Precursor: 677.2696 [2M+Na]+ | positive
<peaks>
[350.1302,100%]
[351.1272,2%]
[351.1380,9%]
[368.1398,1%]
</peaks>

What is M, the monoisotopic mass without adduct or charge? 327.1405. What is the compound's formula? C18H21N3OS. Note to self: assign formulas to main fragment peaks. 350.1302 C18H21N3NaOS+. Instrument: Bruker timsTOF Pro 2. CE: 20 eV. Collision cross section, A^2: 278.2.
